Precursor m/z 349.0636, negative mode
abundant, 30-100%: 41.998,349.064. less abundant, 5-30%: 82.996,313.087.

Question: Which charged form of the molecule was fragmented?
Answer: [M+Cl]-
Question: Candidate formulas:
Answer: C8H17Cl2FN8 (+1.5 ppm), C16H15ClN4O (+2.4 ppm), C14H14N6OS (-2.5 ppm), C8H13F3N6O4 (-2.7 ppm), C14H11FN6O2 (+4.6 ppm); 33 CHNOPSFCl formulas within 5 ppm
Question: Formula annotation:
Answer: C14H14N6OS
Question: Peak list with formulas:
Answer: 313.087 C14H13N6OS-; 82.996 C4H3S-; 41.998 CNO-
Question: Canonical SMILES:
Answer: O=C(NCCNc1ccc(-n2cccn2)nn1)c1cccs1
Question: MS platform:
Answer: Orbitrap ID-X, MSn scans merged into one pseudo-MS2
Question: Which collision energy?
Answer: stepped or merged NCE 15/20/40/60
